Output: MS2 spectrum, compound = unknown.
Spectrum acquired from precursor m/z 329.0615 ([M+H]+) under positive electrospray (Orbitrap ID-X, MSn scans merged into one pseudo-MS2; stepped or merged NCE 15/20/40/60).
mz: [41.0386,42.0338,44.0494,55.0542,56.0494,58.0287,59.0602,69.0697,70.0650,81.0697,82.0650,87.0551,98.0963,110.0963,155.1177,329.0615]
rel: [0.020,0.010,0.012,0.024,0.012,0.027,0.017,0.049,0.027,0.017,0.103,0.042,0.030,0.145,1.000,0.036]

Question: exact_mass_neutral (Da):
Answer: 328.0535
Question: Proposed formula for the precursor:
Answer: C12H18BrN4O2+
Question: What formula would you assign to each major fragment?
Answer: 155.1177 C8H15N2O+, 110.0963 C7H12N+, 87.0551 C3H7N2O+, 82.0650 C5H8N+, 69.0697 C5H9+
Question: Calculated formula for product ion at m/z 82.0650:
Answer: C5H8N+
Question: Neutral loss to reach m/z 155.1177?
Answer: C4H3BrN2O
Question: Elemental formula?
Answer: C12H17BrN4O2
Question: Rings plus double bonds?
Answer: 6
Question: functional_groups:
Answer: amide; tertiary amine; piperidine; pyrimidine; aryl bromide
Question: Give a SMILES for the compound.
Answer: NC(=O)CN1CCC(COc2ncc(Br)cn2)CC1
